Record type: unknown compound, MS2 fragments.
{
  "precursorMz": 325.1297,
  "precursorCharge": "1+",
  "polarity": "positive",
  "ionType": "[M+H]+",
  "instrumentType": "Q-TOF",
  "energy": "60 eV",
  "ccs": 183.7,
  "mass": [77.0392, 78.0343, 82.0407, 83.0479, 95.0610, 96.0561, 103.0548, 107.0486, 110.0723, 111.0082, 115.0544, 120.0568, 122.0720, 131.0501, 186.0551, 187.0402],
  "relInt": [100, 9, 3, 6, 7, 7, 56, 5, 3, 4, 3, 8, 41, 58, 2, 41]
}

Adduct [M+H]+ -> M = 325.1297 - 1.0073 = 324.1224 Da
Of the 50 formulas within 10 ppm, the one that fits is C17H16N4O3 (+0.6 ppm, RDBE 12).
Fragment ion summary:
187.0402 C11H7O3+, loss of C6H10N4
131.0501 C9H7O+, loss of C8H10N4O2
122.0720 C6H8N3+, loss of C11H9NO3
78.0343 C5H4N+, loss of C12H13N3O3
77.0392 C6H5+, loss of C11H12N4O3; phenyl
Likely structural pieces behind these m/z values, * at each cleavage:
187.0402 *C(=O)c1ccc(Oc2ccccc2)o1
122.0720 *C1CCc2ncnn2C1
77.0392 *c1ccccc1
All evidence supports C17H16N4O3 with the connectivity c1ccccc1Oc1ccc(C(=O)NC2CCc3ncnn3C2)o1.
Positional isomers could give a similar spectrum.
